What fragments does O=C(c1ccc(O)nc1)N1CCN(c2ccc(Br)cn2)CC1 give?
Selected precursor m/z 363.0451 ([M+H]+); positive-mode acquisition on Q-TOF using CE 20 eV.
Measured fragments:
| mass/charge | Intensity | ion |
| :-: | :-: | :-: |
| 122.024 | 100 | C6H4NO2+ |
| 165.066 | 2 | C8H9N2O2+ |
| 242.029 | 83 | C9H13BrN3+ |
| 363.046 | 51 | C15H16BrN4O2+ |
